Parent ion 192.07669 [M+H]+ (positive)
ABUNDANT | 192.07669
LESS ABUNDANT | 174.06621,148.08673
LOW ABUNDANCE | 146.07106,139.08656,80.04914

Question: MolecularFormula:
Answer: C9H9N3O2
Question: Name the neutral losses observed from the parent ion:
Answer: H2O (water) to 174.06621; CO2 (carbon dioxide) to 148.08673
Question: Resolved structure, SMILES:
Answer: Cc1cc(C)n2nc(C(=O)O)cc2n1
Question: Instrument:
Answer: Orbitrap ID-X
Question: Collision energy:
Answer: 20% (normalized)
